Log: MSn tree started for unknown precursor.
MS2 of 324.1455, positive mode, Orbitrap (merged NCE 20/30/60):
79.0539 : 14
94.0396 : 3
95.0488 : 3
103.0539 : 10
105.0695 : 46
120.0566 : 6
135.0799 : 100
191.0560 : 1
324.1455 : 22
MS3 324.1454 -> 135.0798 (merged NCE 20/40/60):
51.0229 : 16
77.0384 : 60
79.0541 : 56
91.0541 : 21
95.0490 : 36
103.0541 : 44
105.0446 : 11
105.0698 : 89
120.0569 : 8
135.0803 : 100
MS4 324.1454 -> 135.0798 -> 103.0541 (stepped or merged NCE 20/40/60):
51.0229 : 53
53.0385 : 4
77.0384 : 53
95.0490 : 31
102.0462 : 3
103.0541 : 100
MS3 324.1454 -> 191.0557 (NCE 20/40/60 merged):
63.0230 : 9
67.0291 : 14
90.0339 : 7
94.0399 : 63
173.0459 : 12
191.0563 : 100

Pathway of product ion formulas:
C17H18N5O2+ -(C8H7N5O)-> C9H11O+ -(CH4O)-> C8H7+
Question: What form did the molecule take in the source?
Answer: [M+H]+
Question: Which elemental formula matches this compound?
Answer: C17H17N5O2
Question: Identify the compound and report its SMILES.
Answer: COc1ccccc1CCNC(=O)c1ccc(-n2cccn2)nn1
